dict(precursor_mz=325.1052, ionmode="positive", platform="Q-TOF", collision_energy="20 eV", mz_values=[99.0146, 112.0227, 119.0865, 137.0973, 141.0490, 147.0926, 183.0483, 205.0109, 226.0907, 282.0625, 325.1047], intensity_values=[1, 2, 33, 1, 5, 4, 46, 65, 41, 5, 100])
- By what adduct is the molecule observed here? [M+H]+
- Neutral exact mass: 324.0966
- Precursor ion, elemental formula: C15H21N2O2S2+
- Note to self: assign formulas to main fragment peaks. 226.0907 C11H16NO2S+; 183.0483 C9H11O2S+; 141.0490 C6H9N2S+; 119.0865 C9H11+
- Looking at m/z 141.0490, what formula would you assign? C6H9N2S+
- Loss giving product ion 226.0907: C4H5NS
- Which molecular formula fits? C15H20N2O2S2
- Rings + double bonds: 7
- Key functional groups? sulfonamide; benzene ring; thiazole
- Putative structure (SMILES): Cc1cc(C)c(S(=O)(=O)N(C)CCc2nccs2)c(C)c1
- Identify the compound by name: N,2,4,6-tetramethyl-N-[2-(1,3-thiazol-2-yl)ethyl]benzene-1-sulfonamide
